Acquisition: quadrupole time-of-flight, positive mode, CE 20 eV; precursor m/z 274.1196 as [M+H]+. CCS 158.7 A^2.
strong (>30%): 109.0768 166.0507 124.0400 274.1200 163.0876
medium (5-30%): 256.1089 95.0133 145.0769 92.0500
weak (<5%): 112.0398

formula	C14H15N3O3
smiles	O=C(CCNC(=O)c1ccco1)NCc1ccccn1
name	3-[(furan-2-yl)formamido]-N-[(pyridin-2-yl)methyl]propanamide
